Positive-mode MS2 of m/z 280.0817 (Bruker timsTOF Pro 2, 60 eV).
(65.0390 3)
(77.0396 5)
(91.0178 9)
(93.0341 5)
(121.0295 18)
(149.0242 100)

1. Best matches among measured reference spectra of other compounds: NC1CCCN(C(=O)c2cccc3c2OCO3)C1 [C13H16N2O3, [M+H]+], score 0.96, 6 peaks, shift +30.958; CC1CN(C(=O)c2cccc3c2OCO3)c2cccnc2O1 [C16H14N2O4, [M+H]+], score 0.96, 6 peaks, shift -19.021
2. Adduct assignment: [M+H]+
3. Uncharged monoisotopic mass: 279.0743
4. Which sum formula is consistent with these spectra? C13H13NO6
5. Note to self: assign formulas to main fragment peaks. 149.0242 C8H5O3+; 121.0295 C7H5O2+; 93.0341 C6H5O+; 91.0178 C6H3O+; 77.0396 C6H5+
6. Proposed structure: O=C(O)C1CN(C(=O)c2cccc3c2OCO3)CCO1
